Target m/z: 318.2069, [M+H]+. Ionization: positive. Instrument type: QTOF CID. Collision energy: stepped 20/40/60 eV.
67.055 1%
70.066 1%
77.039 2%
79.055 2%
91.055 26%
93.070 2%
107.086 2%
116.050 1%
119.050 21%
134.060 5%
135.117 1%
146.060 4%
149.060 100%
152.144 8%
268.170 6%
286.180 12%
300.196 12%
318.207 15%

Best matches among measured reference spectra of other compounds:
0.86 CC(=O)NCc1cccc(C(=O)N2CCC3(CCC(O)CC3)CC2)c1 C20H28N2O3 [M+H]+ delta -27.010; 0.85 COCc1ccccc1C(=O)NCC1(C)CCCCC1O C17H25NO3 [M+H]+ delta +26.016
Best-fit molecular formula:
C19H27NO3
What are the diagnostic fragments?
91.055 = benzyl/tropylium
Structure, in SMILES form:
COCc1ccccc1C(=O)N1CCCC1C1CCCCC1O
